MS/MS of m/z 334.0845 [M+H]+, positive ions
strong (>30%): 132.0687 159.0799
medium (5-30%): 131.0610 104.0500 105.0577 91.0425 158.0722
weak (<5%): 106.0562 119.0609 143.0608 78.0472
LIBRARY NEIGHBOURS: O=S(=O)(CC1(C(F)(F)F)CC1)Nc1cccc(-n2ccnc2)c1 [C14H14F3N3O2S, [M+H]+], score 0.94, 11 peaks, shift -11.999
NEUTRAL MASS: 333.0759
FORMULA: C13H14F3N3O2S
RDBE: 7
GROUPS: aniline nitrogen; sulfonamide; benzene ring; imidazole; trifluoromethyl
SMILES: O=S(=O)(CCCC(F)(F)F)Nc1cccc(-n2ccnc2)c1
NAME: 4,4,4-trifluoro-N-[3-(1H-imidazol-1-yl)phenyl]butane-1-sulfonamide
INSTRUMENT: Bruker timsTOF Pro 2
COLLISION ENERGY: 60 eV
